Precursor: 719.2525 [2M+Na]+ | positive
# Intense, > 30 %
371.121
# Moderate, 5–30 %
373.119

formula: C18H21FN2O2S
rdbe: 9
instrument: Bruker timsTOF Pro 2
collision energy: 60 eV
ccs: 268.4
